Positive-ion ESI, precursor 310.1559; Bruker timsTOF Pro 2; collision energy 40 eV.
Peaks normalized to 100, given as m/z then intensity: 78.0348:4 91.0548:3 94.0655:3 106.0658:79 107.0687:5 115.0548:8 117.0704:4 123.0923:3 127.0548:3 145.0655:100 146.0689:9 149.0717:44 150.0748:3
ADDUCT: [M+H]+
FORMULA: C18H19N3O2
SMILES: Cc1c(CNC(=O)NCCc2ccccn2)oc2ccccc12
